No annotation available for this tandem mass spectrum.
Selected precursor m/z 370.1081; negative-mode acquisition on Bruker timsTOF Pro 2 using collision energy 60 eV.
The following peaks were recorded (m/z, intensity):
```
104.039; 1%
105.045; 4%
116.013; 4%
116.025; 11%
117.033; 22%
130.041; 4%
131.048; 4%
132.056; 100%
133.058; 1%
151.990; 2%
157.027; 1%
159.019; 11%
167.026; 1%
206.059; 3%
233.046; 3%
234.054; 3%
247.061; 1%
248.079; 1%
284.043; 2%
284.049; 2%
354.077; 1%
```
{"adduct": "[M-H]-", "formula": "C18H18ClN5O2", "smiles": "CCCNC(=O)c1ccc(NC(=O)c2cnc3cnn(C)c3c2)cc1Cl"}
